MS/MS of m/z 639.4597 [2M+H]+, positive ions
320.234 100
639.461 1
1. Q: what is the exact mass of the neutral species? 319.2260
2. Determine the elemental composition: C18H29N3O2
3. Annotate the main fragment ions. 320.234 C18H30N3O2+
4. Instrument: Bruker timsTOF Pro 2
5. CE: 20 eV
6. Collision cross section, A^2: 258.9
